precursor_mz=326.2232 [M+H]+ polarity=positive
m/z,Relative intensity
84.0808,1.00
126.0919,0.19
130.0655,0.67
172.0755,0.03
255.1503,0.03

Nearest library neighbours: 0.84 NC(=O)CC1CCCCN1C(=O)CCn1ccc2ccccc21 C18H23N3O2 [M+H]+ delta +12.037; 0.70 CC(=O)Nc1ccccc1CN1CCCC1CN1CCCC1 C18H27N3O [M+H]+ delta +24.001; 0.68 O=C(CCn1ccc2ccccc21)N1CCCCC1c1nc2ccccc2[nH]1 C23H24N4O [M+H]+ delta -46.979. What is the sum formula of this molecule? C20H27N3O. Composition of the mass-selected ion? C20H28N3O+. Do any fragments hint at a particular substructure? 130.0655 = indolylmethyl (quinolinium); 84.0808 = tetrahydropyridinium (piperidine type). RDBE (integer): 9. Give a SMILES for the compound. O=C(CCc1c[nH]c2ccccc12)N1CCCC(N2CCCC2)C1. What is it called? 3-(1H-indol-3-yl)-1-[3-(pyrrolidin-1-yl)piperidin-1-yl]propan-1-one. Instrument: Bruker timsTOF Pro 2. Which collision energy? 40 eV. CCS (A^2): 167.8.
